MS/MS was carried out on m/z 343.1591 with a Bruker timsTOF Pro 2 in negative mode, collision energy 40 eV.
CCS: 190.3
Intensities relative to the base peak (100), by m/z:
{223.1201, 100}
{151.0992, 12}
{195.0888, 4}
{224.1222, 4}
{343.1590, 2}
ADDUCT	[M-H]-
FORMULA	C15H22F2N4O3
RDBE	6
SMILES	n1[nH]c(C(=O)OCC)nc1C1CCN(C(=O)CCC(C)(F)F)CC1
